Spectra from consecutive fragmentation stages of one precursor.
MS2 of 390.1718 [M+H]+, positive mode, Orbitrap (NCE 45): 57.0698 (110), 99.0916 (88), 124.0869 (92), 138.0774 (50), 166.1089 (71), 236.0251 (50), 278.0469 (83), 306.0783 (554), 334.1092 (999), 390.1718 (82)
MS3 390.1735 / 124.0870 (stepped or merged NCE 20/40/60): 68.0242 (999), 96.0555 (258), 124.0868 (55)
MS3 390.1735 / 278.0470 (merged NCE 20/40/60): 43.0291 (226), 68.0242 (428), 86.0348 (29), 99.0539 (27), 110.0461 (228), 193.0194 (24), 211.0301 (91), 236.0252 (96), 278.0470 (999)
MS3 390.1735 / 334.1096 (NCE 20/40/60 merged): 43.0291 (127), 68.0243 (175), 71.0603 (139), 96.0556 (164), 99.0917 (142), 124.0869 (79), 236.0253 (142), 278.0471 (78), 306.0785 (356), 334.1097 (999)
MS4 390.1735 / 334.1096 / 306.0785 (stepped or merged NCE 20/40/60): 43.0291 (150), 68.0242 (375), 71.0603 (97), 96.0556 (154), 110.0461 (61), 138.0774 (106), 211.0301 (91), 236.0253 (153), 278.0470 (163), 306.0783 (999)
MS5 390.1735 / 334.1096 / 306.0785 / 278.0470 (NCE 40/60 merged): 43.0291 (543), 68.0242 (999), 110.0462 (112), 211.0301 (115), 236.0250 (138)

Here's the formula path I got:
C14H22F6N5O+, minus C4H8 gives C10H14F6N5O+, minus C2H4 gives C8H10F6N5O+, minus C2H4 gives C6H6F6N5O+
What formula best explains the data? C14H21F6N5O. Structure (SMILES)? CCC(C)Nc1nc(OC(C(F)(F)F)C(F)(F)F)nc(N(CC)CC)n1.
